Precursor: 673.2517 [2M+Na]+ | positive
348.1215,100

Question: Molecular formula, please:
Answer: C19H19NO4
Question: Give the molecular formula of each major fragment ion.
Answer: 348.1215 C19H19NNaO4+
Question: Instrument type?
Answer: Bruker timsTOF Pro 2
Question: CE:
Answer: 60 eV
Question: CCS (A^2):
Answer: 255.9
